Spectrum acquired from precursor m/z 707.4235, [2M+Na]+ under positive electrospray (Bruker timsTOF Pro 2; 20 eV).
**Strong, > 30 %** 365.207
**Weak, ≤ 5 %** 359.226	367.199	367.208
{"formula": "C18H26N6O", "fragments": "365.207 C18H26N6NaO+"}
